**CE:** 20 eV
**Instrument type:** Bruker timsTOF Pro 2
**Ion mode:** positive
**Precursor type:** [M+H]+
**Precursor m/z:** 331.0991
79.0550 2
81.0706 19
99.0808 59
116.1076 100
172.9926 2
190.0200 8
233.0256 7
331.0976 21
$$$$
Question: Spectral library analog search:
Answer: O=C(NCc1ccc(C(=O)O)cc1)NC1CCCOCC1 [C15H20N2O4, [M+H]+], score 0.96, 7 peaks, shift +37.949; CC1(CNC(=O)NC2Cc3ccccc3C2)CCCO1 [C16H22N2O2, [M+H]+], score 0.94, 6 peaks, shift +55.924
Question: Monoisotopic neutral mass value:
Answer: 330.0902
Question: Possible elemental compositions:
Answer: C13H19ClN4O2S (+0.3 ppm), C10H16F6O5 (+4.9 ppm), C15H20Cl2N2O2 (+5.0 ppm), C13H24ClFO2S2 (+8.5 ppm); 81 CHNOPSFCl formulas within 10 ppm
Question: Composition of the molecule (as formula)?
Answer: C15H20Cl2N2O2
Question: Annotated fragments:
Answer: 116.1076 C6H14NO+, 99.0808 C6H11O+, 81.0706 C6H9+
Question: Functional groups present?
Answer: urea; benzene ring; aryl chloride
Question: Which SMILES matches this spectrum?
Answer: O=C(NCCc1cc(Cl)cc(Cl)c1)NC1CCCOCC1
